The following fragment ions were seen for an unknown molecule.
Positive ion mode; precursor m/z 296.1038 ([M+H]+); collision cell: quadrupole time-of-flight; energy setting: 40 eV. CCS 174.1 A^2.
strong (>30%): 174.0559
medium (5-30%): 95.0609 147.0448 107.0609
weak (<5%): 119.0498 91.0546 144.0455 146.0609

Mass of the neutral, [M+H]+ basis: 296.1038 - 1.0073 = 295.0965 Da
A 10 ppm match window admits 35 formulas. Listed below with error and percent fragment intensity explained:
C9H13N9OS +0.5 ppm, 100%
C13H14FN3O4 -1.1 ppm, 100%
C16H13N3O3 +2.8 ppm, 100%
Fragment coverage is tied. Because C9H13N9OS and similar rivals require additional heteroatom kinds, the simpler C16H13N3O3 is chosen (+2.8 ppm; RDBE 12).
Main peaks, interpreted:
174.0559 C10H8NO2+, loss of C6H6N2O
147.0448 C9H7O2+, loss of C7H7N3O
107.0609 C6H7N2+, loss of C10H7NO3
95.0609 C5H7N2+, loss of C11H7NO3
Note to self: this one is Cc1ccc2c(c1)C(=O)N(CC(=O)Nc1cccnc1)C2=O, C16H13N3O3.
